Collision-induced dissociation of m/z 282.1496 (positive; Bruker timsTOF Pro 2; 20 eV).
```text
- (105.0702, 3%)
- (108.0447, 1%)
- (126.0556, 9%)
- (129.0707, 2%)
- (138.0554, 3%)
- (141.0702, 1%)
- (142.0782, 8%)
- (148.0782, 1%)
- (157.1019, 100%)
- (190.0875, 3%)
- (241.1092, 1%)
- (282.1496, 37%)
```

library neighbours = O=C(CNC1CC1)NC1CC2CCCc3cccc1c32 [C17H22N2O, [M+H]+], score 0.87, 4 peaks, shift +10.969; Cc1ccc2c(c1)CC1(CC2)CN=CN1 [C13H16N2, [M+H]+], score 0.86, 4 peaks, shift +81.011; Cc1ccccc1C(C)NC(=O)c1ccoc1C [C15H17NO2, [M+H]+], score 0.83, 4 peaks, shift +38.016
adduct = [M+H-H2O]+
candidate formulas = C9H23FN5O3P (+2.1 ppm), C18H21NO3 (+2.5 ppm), C12H23F2NO5 (-5.2 ppm), C10H26ClN5OS (-5.9 ppm); 25 CHNOPSFCl formulas within 10 ppm
formula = C18H21NO3
fragments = 190.0875 C11H12NO2+; 157.1019 C12H13+; 142.0782 C11H10+; 138.0554 C7H8NO2+; 126.0556 C6H8NO2+
groups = carboxylic acid; amide; benzene ring; piperidine; pyrrolidine
smiles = Cc1ccc(C23CC2CN(C(=O)C2CCC2C(=O)O)C3)cc1
name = rac-(1R,2S)-2-[1-(4-methylphenyl)-3-azabicyclo[3.1.0]hexane-3-carbonyl]cyclobutane-1-carboxylic acid
